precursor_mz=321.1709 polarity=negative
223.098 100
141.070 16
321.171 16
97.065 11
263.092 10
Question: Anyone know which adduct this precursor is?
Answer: [M-H]-
Question: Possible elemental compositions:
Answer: C11H23F5N4O (-3.2 ppm), C12H27N4O4P (+3.7 ppm), C19H22N4O (-3.7 ppm), C19H27FOS (+4.7 ppm); 14 CHNOPSFCl formulas within 5 ppm
Question: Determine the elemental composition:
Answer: C19H22N4O
Question: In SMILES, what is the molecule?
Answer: Cc1c(-c2cccc(NC(=O)CC(C)(C)C)c2)nc2ncccn12
Question: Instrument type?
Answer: Orbitrap ID-X
Question: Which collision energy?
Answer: NCE 60%
